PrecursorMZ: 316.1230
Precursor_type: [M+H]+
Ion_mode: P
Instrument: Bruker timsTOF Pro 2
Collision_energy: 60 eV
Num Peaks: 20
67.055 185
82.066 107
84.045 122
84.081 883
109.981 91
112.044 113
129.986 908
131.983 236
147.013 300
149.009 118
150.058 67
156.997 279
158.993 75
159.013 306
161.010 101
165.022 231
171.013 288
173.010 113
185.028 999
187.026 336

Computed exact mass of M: 315.1150. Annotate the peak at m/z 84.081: C5H10N+. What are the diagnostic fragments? 84.081 = tetrahydropyridinium (piperidine type). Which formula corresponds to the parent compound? C14H19ClFN3O2. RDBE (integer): 6. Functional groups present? amide; methoxy; pyridine; piperidine; aryl fluoride; aryl chloride. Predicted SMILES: COCCC(=O)N1CCC(Nc2ncc(Cl)cc2F)CC1.
